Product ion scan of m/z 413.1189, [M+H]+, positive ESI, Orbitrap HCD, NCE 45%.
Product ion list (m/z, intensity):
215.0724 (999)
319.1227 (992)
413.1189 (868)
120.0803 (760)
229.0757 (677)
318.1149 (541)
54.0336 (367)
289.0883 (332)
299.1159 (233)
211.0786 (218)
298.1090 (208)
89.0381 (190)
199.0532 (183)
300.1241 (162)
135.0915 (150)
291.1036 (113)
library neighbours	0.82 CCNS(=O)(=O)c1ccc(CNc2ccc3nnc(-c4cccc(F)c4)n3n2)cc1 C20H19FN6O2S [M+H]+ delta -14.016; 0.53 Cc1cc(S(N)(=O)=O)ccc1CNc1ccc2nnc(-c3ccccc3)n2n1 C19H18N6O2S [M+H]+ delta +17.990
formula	C19H17FN6O2S
fragments	319.1227 C18H14FN5+, 318.1149 C18H13FN5+, 215.0724 C11H8FN4+
smiles	CNS(=O)(=O)c1ccc(CNc2ccc3nnc(-c4ccccc4F)n3n2)cc1
